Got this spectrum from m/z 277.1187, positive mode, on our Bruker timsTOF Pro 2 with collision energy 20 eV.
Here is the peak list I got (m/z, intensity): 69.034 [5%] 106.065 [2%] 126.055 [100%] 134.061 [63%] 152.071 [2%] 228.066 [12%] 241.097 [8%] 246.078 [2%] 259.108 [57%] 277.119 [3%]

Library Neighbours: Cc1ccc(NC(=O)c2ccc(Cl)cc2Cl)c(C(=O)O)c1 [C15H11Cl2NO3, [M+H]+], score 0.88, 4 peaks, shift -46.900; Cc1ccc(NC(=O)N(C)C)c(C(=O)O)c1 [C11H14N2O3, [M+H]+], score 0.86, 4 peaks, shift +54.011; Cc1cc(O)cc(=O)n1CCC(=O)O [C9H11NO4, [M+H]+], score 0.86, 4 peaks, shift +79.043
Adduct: [M+H]+
Formula: C14H16N2O4
Groups: carboxylic acid, amide, benzene ring
Smiles: CNC(=O)C1(C(=O)Nc2cc(C(=O)O)ccc2C)CC1
